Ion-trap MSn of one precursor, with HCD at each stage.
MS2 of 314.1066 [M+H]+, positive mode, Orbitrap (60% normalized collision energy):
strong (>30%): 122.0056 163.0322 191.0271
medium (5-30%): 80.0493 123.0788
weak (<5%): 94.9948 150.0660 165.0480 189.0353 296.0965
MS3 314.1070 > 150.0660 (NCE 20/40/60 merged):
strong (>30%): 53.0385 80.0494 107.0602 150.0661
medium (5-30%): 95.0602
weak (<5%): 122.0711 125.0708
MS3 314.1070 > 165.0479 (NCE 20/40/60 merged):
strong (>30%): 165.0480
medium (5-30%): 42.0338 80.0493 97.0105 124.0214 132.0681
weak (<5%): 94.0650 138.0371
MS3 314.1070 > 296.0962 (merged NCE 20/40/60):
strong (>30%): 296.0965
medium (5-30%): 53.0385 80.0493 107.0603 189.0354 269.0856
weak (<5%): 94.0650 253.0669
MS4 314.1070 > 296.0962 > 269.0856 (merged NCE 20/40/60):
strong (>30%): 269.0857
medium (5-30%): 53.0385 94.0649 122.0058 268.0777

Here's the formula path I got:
C15H16N5OS+ -(C8H8N2S)-> C7H8N3O+
C15H16N5OS+ -(C7H7N3O)-> C8H9N2S+
C15H16N5OS+ -(H2O)-> C15H14N5S+ -(CHN)-> C14H13N4S+
FORMULA	C15H15N5OS
SMILES	Cc1cc(CNC(=O)c2cc(-c3cccs3)nn2C)ncn1
